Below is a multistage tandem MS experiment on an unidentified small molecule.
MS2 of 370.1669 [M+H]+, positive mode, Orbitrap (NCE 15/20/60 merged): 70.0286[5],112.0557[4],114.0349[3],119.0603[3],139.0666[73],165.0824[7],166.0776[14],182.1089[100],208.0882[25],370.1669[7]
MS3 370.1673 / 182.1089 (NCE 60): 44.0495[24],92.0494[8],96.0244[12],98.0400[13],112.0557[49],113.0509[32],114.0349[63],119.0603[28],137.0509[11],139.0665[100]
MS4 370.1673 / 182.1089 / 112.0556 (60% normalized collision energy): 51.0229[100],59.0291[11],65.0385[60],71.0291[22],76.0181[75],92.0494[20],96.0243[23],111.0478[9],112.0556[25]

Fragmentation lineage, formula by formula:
C19H21FN5O2+, minus C10H8N2O2 gives C9H13FN3+
Give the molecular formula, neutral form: C19H20FN5O2. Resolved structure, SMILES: C1CNC(=O)c2cc(NC(=O)N3CCN(c4ncccc4F)CC3)ccc21.
